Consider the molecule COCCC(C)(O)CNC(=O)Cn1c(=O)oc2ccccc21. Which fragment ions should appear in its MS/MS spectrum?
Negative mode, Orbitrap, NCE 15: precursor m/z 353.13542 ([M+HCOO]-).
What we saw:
44.99764 63
148.03983 77 C8H6NO2-
307.12985 999 C15H19N2O5-
